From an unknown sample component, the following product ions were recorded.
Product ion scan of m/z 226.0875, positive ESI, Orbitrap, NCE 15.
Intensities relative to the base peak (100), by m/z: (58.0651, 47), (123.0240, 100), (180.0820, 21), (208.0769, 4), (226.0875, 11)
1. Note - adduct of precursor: [M+H]+
2. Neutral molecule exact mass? 225.0801
3. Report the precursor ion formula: C11H13FNO3+
4. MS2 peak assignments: 208.0769 C11H11FNO2+; 180.0820 C10H11FNO+; 123.0240 C7H4FO+; 58.0651 C3H8N+
5. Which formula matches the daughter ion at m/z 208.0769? C11H11FNO2+
6. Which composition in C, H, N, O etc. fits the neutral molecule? C11H12FNO3
7. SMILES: CC(C)(NC(=O)c1ccc(F)cc1)C(=O)O
